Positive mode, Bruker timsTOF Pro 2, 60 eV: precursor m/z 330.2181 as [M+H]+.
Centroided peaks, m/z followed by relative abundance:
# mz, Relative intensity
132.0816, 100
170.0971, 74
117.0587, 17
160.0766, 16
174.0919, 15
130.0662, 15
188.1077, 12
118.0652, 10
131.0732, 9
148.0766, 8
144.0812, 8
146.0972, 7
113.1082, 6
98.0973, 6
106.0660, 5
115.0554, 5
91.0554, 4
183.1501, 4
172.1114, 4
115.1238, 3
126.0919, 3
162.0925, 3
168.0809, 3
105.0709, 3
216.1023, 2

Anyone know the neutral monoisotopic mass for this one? 329.2103. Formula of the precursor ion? C19H28N3O2+. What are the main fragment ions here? 170.0971 C12H12N+; 132.0816 C9H10N+; 117.0587 C8H7N+. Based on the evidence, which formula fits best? C19H27N3O2. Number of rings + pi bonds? 8. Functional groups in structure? amide, lactam, secondary amine, benzene ring, piperazine. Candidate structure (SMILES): CC1CN(C(=O)CCCN2C(=O)CCc3ccccc32)CC(C)N1.
